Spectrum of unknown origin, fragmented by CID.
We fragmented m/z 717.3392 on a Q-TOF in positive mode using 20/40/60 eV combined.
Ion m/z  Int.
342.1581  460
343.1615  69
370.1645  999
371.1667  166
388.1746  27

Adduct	[2M+Na]+
Neutral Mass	347.1746
Precursor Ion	C40H42N10NaO2+
Fragments	370.1645 C20H21N5NaO+
Formula	C20H21N5O
Rdbe	13
Groups	amide; benzene ring
Smiles	Cc1ccc(-c2nnn(CC(=O)NC3CC3c3ccccc3C)n2)cc1
